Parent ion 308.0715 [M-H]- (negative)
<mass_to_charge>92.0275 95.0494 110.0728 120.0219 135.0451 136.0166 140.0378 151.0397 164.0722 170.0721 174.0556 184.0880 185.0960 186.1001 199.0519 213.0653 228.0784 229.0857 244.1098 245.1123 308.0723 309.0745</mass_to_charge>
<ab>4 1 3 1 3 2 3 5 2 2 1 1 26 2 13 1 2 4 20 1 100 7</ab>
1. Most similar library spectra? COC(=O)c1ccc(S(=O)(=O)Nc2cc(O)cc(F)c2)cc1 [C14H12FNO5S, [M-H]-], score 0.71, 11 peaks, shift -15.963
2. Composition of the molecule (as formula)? C13H15N3O4S
3. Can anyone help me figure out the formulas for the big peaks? 135.0451 C8H7O2-
4. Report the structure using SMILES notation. COC(=O)c1ccc(S(=O)(=O)Nc2cc(C)nn2C)cc1
5. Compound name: methyl 4-[(1,3-dimethyl-1H-pyrazol-5-yl)sulfamoyl]benzoate
6. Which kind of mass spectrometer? Bruker timsTOF Pro 2
7. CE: 20/40/60 eV combined
8. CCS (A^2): 172.8
